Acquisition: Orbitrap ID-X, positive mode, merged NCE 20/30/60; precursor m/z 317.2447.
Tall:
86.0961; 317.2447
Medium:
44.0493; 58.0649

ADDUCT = [M+H]+
NEUTRAL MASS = 316.2375
FORMULA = C17H28N6
RDBE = 7
SMILES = CCCN(C)Cc1nc2nc(C)cc(N3CCCCCC3)n2n1
NAME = {[7-(AZEPAN-1-YL)-5-METHYL-[1,2,4]TRIAZOLO[1,5-A]PYRIMIDIN-2-YL]METHYL}(METHYL)PROPYLAMINE
